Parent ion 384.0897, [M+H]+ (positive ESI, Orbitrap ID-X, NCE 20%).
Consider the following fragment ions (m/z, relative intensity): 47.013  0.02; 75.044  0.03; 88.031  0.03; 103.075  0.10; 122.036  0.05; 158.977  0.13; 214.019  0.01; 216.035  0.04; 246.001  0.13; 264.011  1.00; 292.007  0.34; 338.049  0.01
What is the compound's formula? C15H24Cl2NO4P. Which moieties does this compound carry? secondary amine; benzene ring; aryl chloride. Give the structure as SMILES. CCOC(OCC)P(=O)(O)CCCNCc1ccc(Cl)c(Cl)c1.
